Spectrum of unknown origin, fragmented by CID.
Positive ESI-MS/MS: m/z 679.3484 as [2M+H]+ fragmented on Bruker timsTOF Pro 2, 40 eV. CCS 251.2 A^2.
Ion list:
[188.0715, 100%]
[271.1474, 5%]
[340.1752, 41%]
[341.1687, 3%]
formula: C18H21N5O2
smiles: CC(=O)N1CCc2cc(C(=O)N3CCCC(n4cncn4)C3)ccc21
